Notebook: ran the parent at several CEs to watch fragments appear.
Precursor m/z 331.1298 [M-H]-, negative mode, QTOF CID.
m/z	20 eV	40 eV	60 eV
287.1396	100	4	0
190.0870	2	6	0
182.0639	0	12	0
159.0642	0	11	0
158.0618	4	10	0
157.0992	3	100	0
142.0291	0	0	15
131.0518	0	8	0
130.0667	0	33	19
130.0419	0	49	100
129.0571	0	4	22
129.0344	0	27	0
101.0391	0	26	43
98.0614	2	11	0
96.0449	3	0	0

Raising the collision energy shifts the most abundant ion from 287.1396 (C16H19N2O3-) to 130.0419 (C9H6O-).
Fragments	287.1396 C16H19N2O3-, 158.0618 C10H8NO-, 157.0992 C7H13N2O2-, 142.0291 C9H4NO-, 130.0667 C9H8N-, 130.0419 C9H6O-, 129.0344 C9H5O-, 101.0391 C8H5-
Formula	C17H20N2O5
Smiles	CC(=O)NCC1CN(Cc2ccc3oc(C(=O)O)cc3c2)CCO1
